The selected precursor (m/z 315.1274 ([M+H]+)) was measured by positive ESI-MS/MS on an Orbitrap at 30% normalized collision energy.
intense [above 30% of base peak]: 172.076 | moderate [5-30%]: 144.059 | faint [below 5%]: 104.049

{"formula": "C16H18N4OS", "fragments": "172.076 C11H10NO+; 144.059 C5H10N3S+", "rdbe": "10", "groups": "thioether; benzene ring", "smiles": "c1ccc(-c2nc(CSc3nnc(C)n3CC)c(C)o2)cc1"}
